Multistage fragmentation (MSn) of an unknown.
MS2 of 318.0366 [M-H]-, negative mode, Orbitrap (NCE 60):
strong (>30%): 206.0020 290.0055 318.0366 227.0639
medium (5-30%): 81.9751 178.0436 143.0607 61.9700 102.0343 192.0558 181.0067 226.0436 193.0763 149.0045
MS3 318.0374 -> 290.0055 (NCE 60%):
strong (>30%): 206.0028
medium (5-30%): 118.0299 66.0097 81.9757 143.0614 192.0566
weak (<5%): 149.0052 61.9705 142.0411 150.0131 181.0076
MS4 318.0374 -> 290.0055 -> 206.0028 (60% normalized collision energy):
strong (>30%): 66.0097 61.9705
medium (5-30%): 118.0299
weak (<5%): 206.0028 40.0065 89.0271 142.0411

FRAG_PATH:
C14H12N3O2S2- -(C2H4)-> C12H8N3O2S2-
Give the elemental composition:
C14H13N3O2S2
SMILES:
O=S1(=O)N=C(Nc2nc3c(s2)CCCC3)c2ccccc21
